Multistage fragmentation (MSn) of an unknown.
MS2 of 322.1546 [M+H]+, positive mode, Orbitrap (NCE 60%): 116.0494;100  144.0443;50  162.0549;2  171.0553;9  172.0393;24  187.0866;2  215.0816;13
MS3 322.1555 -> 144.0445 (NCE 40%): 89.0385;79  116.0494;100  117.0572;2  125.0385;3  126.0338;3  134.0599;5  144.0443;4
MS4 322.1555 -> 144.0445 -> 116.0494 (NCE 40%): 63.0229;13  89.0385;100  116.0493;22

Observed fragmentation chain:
C19H20N3O2+ -(C10H14N2O)-> C9H6NO+ -(CO)-> C8H6N+
1. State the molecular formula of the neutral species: C19H19N3O2
2. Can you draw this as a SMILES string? CN(CCNC(=O)c1cc(=O)[nH]c2ccccc12)c1ccccc1
